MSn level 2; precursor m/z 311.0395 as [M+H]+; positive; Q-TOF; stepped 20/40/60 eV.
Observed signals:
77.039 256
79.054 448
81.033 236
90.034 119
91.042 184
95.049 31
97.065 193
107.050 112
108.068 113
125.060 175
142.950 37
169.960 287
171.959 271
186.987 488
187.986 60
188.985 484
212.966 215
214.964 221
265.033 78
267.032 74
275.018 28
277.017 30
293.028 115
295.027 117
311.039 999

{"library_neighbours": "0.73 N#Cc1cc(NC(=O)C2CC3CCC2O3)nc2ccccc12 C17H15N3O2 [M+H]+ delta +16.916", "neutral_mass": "310.0317", "formula": "C13H15BrN2O2", "fragments": "212.966 C7H6BrN2O+, 186.987 C6H8BrN2+, 169.960 C6H5BrN+, 97.065 C6H9O+, 91.042 C6H5N+, 81.033 C5H5O+, 79.054 C6H7+, 77.039 C6H5+", "groups": "amide; pyridine; aryl bromide", "smiles": "Cc1cc(Br)cnc1NC(=O)C1CC2CCC1O2"}
